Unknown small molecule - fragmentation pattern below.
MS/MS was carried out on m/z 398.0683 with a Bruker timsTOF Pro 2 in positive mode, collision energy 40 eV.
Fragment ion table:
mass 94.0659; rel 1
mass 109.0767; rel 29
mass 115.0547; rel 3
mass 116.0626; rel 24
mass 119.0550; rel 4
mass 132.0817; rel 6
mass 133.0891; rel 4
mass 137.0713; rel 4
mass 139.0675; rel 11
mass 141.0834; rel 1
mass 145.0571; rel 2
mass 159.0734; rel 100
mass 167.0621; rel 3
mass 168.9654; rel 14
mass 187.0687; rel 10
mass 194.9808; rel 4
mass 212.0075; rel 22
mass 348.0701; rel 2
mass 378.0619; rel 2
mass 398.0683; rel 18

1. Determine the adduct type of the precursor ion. [M+H]+
2. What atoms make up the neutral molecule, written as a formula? C17H18BrF2N3O
3. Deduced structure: Cc1nn(C(F)F)c(C)c1CC(=O)NC1CC1c1ccccc1Br
